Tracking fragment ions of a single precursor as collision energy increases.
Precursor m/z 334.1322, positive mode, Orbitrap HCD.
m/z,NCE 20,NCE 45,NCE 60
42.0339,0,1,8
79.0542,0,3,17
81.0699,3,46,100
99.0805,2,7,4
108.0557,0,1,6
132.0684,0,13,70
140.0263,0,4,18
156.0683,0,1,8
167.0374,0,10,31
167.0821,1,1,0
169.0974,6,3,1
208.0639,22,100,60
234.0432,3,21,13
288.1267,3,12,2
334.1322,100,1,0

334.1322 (C17H21ClN3O2+) is most intense at low collision energy but is overtaken by 81.0699 (C6H9+) at high collision energy.
Question: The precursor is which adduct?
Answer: [M+H]+
Question: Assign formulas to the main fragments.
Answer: 288.1267 C16H19ClN3+, 234.0432 C11H9ClN3O+, 208.0639 C10H11ClN3+, 81.0699 C6H9+, 79.0542 C6H7+
Question: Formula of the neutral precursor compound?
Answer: C17H20ClN3O2
Question: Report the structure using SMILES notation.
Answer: Cc1cc(NC(=O)C2CCC(C)(C)O2)n(-c2ccc(Cl)cc2)n1
